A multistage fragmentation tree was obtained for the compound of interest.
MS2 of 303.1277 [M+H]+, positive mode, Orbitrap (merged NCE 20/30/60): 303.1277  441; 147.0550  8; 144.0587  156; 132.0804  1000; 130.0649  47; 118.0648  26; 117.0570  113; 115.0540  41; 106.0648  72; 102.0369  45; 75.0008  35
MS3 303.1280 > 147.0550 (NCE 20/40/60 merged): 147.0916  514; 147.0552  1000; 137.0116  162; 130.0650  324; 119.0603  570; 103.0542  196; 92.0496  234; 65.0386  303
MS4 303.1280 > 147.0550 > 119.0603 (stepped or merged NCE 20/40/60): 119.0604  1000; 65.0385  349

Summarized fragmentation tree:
C15H19N4OS+ -(C7H12N2S)-> C8H7N2O+ -(CO)-> C7H7N2+
- Which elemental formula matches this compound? C15H18N4OS
- Propose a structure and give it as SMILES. CCCc1nsc(NC2CCc3ccccc3NC2=O)n1
